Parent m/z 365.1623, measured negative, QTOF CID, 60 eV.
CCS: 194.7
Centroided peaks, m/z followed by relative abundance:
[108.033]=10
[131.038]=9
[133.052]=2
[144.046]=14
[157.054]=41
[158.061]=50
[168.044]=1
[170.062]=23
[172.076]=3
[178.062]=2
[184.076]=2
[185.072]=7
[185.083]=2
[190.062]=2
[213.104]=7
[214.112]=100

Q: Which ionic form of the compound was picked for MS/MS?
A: [M-H]-
Q: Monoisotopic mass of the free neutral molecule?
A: 366.1692
Q: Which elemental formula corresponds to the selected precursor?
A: C20H21N4O3-
Q: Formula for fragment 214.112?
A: C13H14N2O-
Q: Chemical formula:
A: C20H22N4O3
Q: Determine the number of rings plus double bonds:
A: 12
Q: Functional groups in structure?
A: amide, methoxy, benzene ring, indole, piperidine
Q: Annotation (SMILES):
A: COc1ccc2[nH]cc(C3CCN(C(=O)c4cc(C(N)=O)c[nH]4)CC3)c2c1
